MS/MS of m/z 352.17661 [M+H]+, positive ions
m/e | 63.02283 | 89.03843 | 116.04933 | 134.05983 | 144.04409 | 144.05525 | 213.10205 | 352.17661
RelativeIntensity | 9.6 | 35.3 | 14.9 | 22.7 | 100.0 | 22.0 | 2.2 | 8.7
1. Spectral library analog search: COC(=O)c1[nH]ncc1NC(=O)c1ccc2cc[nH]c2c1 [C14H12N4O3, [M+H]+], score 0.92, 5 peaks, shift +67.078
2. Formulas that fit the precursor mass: C11H22F5N5O2 (-0.1 ppm), C19H21N5O2 (-0.5 ppm), C13H26ClF4N3O (-2.0 ppm); 19 CHNOPSFCl formulas within 5 ppm
3. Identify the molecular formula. C19H21N5O2
4. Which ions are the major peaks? 144.05525 C8H6N3+; 144.04409 C9H6NO+; 134.05983 C8H8NO+
5. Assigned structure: CN(C)c1cncc(OC2CCN(C(=O)c3ccc4[nH]ccc4c3)C2)n1
6. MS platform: Orbitrap ID-X, MSn scans merged into one pseudo-MS2
7. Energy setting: stepped or merged NCE 20/30/40/60
